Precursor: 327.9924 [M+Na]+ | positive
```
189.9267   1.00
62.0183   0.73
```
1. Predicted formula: C10H8BrN7
2. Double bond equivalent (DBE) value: 10
3. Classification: Organoheterocyclic compounds > Diazines > Pyrimidines and pyrimidine derivatives
4. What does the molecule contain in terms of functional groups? pyrazole; pyrimidine; aryl bromide
5. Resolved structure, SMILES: Nc1nc(-n2cccn2)nc(-n2cccn2)c1Br
6. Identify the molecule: Taminadenant
7. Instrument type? Orbitrap ID-X
8. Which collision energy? NCE 60
